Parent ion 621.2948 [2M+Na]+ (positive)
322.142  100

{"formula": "C18H21NO3", "fragments": "322.142 C18H21NNaO3+", "instrument": "Bruker timsTOF Pro 2", "collision_energy": "20/40/60 eV combined", "ccs": "255.4"}
